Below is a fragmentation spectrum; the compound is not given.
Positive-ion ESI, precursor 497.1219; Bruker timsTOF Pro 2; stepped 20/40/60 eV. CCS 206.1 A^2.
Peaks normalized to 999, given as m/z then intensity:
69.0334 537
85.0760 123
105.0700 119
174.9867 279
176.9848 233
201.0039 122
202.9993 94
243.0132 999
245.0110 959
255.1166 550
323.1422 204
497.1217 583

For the [M+H]+ case the neutral comes to 497.1219 - 1.0073 = 496.1146 Da.
Elemental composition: C21H29BrN4O3S, +0.5 ppm, RDBE 9.
Formulas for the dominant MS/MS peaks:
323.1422 C16H23N2O3S+, loss of C5H7BrN2
243.0132 C9H12BrN2O+, loss of C12H18N2O2S
174.9867 C5H8BrN2+, loss of C16H22N2O3S
105.0700 C8H9+, loss of C13H21BrN4O3S
85.0760 C4H9N2+, loss of C17H21BrN2O3S
69.0334 C4H5O+, loss of C17H25BrN4O2S
Q: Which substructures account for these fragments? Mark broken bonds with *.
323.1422 *C(C)CC(=O)N1CCN(S(=O)(=O)c2ccc(C)c(C)c2)CC1
243.0132 *C(=O)CC(C)n1nc(C)c(Br)c1C
174.9867 *n1nc(C)c(Br)c1C
105.0700 *c1ccc(C)c(C)c1
Confirmed: Cc1ccc(S(=O)(=O)N2CCN(C(=O)CC(C)n3nc(C)c(Br)c3C)CC2)cc1C (C21H29BrN4O3S).
